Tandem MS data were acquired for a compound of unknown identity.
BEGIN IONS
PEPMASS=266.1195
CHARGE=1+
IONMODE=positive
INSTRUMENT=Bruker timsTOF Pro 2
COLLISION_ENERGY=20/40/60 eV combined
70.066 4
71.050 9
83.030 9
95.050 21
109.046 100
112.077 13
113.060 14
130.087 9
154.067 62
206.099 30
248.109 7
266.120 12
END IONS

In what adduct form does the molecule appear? [M+H]+
Determine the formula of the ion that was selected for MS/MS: C14H17FNO3+
Write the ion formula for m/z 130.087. C6H12NO2+
Informative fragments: 109.046 = fluorobenzyl
Give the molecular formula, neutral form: C14H16FNO3
Ring/double-bond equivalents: 7
Propose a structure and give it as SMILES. O=C(O)CC(NC(=O)Cc1cccc(F)c1)C1CC1
